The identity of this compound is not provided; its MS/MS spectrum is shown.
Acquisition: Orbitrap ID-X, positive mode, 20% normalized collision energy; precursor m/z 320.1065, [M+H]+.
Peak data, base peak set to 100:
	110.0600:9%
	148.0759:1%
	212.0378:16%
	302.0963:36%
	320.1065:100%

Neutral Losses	H2O (water) to 302.0963
Formula	C15H17N3O3S
Smiles	CN(C)S(=O)(=O)c1ccc(C(=O)NCc2ccccn2)cc1
